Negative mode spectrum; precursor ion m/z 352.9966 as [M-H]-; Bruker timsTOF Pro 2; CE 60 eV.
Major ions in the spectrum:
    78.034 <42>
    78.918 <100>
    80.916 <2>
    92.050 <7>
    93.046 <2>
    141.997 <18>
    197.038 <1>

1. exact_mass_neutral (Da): 354.0038
2. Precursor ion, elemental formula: C14H14BrN2O2S-
3. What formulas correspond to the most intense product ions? 141.997 C5H4NO2S-, 78.918 Br-, 78.034 C5H4N-
4. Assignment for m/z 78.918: Br-
5. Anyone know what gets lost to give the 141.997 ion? C9H10BrN
6. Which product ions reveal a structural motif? 78.918 = bromide
7. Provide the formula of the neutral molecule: C14H15BrN2O2S
8. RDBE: 8
9. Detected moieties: sulfonamide; benzene ring; pyridine; aryl bromide
10. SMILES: CC(C)(NS(=O)(=O)c1cccnc1)c1ccc(Br)cc1
